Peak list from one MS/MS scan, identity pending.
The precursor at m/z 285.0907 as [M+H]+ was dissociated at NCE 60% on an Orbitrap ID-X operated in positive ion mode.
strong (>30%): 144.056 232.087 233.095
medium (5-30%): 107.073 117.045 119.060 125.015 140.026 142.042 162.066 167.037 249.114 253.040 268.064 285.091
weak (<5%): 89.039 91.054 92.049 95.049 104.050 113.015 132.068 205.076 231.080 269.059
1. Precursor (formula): C15H14ClN4+
2. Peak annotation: 233.095 C15H11N3+, 232.087 C15H10N3+, 144.056 C8H6N3+
3. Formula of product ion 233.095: C15H11N3+
4. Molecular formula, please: C15H13ClN4
5. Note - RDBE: 11
6. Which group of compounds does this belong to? Benzodiazines
7. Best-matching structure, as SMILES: Cc1ccc(Nc2nc(N)c3ccccc3n2)cc1Cl
8. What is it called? RPW-24
